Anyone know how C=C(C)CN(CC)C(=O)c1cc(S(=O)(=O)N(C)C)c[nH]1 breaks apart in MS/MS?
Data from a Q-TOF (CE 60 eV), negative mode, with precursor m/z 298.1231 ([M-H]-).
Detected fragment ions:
146.049:999 108.012:463 172.030:262 128.989:250 93.021:247 118.066:225 175.088:176 64.969:133 118.054:128 189.102:99 94.029:98 81.022:73
Collision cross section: 171.2
